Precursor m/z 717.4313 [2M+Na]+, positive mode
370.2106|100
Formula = C19H29N3O3
Instrument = Bruker timsTOF Pro 2
Collision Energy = stepped 20/40/60 eV
Ccs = 264.2
